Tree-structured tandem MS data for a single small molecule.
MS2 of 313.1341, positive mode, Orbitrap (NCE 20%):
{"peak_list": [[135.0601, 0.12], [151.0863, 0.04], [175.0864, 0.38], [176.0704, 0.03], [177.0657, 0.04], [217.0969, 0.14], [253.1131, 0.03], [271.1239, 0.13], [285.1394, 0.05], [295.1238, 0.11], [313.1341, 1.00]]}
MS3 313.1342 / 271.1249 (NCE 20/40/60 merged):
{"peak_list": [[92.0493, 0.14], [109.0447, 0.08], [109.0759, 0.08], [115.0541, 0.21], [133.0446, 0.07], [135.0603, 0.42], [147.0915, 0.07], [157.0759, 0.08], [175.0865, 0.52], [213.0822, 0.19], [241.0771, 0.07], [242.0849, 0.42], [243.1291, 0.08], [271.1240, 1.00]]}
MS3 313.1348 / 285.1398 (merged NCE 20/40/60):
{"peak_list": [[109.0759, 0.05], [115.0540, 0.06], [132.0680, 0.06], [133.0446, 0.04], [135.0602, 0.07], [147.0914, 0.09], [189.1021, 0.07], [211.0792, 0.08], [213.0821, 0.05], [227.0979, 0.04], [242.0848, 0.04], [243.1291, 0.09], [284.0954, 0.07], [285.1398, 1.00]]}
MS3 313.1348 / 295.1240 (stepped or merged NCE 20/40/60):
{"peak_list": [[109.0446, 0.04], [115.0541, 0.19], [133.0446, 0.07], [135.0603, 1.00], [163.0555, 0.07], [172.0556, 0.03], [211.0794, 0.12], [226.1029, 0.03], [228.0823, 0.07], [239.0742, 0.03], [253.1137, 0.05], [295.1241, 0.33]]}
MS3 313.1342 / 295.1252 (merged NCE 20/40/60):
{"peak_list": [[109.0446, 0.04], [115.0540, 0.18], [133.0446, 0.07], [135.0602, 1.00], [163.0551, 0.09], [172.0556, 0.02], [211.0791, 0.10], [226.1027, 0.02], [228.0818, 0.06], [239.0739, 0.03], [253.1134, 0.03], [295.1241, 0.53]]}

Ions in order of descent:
C18H18FN2O2+, minus C2H2O gives C16H16FN2O+
C18H18FN2O2+, minus CO gives C17H18FN2O+
C18H18FN2O2+, minus H2O gives C18H16FN2O+
C18H18FN2O2+, minus H2O gives C18H16FN2O+
By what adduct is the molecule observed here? [M+H]+. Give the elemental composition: C18H17FN2O2. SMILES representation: CC(=O)Nc1cccc(NC(=O)C2(c3ccc(F)cc3)CC2)c1.
